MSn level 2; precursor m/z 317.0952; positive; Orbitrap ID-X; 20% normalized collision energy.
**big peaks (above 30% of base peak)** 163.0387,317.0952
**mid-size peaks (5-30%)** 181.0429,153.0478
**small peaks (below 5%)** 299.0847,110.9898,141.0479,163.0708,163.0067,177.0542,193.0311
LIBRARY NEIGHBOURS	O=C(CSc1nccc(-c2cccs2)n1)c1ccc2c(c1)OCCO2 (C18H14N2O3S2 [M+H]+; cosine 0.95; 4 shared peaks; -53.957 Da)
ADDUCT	[M+H]+
CANDIDATE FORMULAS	C16H16N2O3S (-0.8 ppm), C19H12F4 (+1.3 ppm), C16H13F5O (-2.3 ppm), C11H19F3N2OS2 (-3.7 ppm); 34 CHNOPSFCl formulas within 5 ppm
FORMULA	C16H16N2O3S
FRAGMENTS	181.0429 C8H9N2OS+, 163.0387 C9H7O3+, 153.0478 C7H9N2S+
SMILES	Cc1cc(C)nc(SCC(=O)c2ccc3c(c2)OCCO3)n1
